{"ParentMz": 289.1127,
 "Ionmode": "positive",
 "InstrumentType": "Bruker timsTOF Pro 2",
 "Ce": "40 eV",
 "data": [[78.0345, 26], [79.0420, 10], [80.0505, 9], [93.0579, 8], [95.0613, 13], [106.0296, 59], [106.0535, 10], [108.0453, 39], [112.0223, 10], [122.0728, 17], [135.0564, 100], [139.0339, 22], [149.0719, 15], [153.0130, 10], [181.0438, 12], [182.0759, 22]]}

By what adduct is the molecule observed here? [M+H]+
Which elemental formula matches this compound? C14H16N4OS
Proposed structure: Cn1cc(C2CSCCN2C(=O)c2cccnc2)cn1
What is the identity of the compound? 3-(1-methyl-1H-pyrazol-4-yl)-4-(pyridine-3-carbonyl)thiomorpholine
